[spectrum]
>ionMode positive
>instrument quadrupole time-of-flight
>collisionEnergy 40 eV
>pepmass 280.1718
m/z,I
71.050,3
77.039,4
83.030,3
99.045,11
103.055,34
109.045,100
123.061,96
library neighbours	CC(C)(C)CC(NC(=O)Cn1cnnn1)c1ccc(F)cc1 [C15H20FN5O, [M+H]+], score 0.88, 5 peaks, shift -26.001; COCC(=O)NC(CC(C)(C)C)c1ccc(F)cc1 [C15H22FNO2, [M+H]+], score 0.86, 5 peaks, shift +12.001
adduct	[M+H]+
formula	C16H22FNO2
precursor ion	C16H23FNO2+
groups	amide; benzene ring; aryl fluoride
smiles	CC(C)(C)C(NC(=O)C1CCOC1)c1cccc(F)c1
